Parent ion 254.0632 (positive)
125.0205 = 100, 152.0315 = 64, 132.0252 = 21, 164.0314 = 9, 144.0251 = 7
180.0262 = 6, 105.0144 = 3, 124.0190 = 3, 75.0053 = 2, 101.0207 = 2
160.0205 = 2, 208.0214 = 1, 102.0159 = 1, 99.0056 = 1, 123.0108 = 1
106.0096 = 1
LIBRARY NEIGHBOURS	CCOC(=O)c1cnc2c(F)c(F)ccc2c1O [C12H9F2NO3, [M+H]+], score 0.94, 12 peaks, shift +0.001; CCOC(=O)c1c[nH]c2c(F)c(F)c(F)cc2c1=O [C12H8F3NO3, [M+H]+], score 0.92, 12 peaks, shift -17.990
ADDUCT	[M+H]+
FORMULA	C12H9F2NO3
FRAGMENTS	180.0262 C9H4F2NO+; 164.0314 C9H4F2N+; 152.0315 C8H4F2N+
SMILES	Fc1cc(F)c2ncc(C(=O)OCC)c(O)c2c1
INSTRUMENT	Bruker timsTOF Pro 2
COLLISION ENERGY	60 eV
